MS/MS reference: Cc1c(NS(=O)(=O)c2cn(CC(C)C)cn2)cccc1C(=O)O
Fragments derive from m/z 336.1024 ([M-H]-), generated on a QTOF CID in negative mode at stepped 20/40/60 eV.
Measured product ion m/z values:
{"peaks": [[82.0160,0.056],[105.0584,0.024,"C7H7N-"],[106.0665,0.024,"C7H8N-"],[107.0612,0.033,"C6H7N2-"],[123.0923,0.206,"C7H11N2-"],[129.9843,0.032,"C3H2N2O2S-"],[171.0223,0.142,"C6H7N2O2S-"],[186.0475,0.109],[187.0554,0.075],[202.0651,0.058,"C7H12N3O2S-"],[236.0499,0.359,"C10H10N3O2S-"],[292.1119,0.298,"C14H18N3O2S-"],[336.1022,1.000,"C15H18N3O4S-"]]}
